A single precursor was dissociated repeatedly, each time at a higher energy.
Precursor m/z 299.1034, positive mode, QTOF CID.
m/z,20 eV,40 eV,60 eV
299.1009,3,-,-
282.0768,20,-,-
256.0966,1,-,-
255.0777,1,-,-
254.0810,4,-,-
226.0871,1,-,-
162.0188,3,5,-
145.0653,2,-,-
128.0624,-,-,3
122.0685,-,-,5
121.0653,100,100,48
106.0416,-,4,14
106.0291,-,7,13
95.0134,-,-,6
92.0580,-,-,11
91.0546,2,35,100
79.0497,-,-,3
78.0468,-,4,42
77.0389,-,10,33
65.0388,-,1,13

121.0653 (C8H9O+) rules the low-energy spectrum, and 91.0546 (C7H7+) rules the high-energy one.
- Precursor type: [M+H]+
- Major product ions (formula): 282.0768 C16H12NO4+, 121.0653 C8H9O+, 106.0416 C7H6O+, 106.0291 C6H4NO+, 91.0546 C7H7+, 78.0468 C6H6+, 77.0389 C6H5+, 65.0388 C5H5+
- Formula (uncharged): C16H14N2O4
- Proposed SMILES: COc1cccc(CNC(=O)c2ncoc2-c2ccco2)c1
